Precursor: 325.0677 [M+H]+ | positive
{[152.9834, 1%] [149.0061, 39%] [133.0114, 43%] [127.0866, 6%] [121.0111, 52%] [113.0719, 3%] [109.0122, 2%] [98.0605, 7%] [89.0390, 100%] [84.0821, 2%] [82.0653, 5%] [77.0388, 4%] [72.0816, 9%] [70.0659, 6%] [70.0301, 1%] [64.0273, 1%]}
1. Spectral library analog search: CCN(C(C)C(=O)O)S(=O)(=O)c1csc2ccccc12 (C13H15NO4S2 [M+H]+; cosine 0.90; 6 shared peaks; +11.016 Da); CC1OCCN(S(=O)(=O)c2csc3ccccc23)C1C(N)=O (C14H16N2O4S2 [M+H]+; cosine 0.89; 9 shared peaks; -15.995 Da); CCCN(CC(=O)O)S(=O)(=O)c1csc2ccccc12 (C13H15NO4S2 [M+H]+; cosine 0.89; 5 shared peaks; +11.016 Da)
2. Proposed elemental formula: C14H16N2O3S2
3. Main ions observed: 133.0114 C8H5S+, 98.0605 C5H8NO+, 72.0816 C4H10N+
4. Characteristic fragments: 77.0388 = phenyl
5. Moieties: lactam; sulfonamide; benzene ring; piperazine; thiophene
6. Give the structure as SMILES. CC1(C)CNC(=O)CN1S(=O)(=O)c1csc2ccccc12
7. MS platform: Bruker timsTOF Pro 2
8. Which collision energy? 60 eV
9. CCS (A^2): 172.6
